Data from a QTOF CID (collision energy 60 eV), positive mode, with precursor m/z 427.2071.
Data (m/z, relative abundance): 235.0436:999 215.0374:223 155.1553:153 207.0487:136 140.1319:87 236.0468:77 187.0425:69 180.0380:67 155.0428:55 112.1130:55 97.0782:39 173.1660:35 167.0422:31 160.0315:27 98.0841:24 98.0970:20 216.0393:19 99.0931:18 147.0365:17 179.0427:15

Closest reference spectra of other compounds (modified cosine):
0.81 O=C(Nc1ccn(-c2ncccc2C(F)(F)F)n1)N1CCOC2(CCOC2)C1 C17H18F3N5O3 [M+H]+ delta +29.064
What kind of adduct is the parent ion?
[M+H]+
Assigned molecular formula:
C19H25F3N6O2
Q: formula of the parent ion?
C19H26F3N6O2+
double_bond_equivalents:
9
Annotation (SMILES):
CC1CN(CC(C)(C)O)CCN1C(=O)Nc1ccn(-c2ncccc2C(F)(F)F)n1
